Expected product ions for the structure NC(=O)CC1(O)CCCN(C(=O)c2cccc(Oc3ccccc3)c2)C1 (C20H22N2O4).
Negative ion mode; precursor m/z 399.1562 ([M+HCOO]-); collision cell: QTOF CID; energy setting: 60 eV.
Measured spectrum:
82.030:5[C4H4NO-] 84.046:3[C4H6NO-] 93.035:100[C6H5O-] 96.045:13[C5H6NO-] 118.031:4 124.040:2[C6H6NO2-] 196.046:3 200.069:9 211.082:3 218.081:14[C12H12NO3-] 224.071:2 276.105:7 294.115:6 295.116:5
